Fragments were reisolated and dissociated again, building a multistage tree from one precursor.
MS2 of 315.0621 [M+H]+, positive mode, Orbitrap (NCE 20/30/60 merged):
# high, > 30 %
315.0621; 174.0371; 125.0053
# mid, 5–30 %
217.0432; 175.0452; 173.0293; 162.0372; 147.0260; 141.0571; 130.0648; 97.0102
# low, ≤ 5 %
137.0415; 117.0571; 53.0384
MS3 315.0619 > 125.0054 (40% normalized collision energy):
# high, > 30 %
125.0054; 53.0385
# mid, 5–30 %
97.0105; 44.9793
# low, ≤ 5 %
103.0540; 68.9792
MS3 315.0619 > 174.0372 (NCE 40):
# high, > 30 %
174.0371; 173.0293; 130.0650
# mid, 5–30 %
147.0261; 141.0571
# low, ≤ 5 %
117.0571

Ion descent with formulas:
C16H15N2OS2+ -(C10H10N2S)-> C6H5OS+
C16H15N2OS2+ -(C6H7NOS)-> C10H8NS+
Formula: C16H14N2OS2
Smiles: Cc1ccc(C(=O)NCc2cccnc2-c2ccsc2)s1
